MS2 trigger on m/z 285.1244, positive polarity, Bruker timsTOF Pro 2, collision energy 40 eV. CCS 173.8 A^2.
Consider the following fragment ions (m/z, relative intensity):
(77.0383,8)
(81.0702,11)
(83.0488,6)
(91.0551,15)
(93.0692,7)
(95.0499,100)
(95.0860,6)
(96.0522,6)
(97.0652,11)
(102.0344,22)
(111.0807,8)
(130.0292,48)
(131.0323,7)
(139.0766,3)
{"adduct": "[M+H-H2O]+", "formula": "C16H18N2O4", "name": "3-[(4-cyanophenyl)formamido]-2-(oxan-4-yl)propanoic acid", "smiles": "N#Cc1ccc(C(=O)NCC(C(=O)O)C2CCOCC2)cc1"}
